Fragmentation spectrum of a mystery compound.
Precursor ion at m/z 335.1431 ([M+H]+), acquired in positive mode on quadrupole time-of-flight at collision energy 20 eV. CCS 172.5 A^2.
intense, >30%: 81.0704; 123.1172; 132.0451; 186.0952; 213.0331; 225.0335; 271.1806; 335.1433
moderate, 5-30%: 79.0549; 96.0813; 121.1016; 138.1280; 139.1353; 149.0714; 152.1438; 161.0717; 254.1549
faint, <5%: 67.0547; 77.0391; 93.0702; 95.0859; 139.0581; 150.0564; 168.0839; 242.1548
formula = C17H22N2O3S
smiles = O=S(=O)(Cc1noc2ccccc12)N1CCCC1C1CCCC1
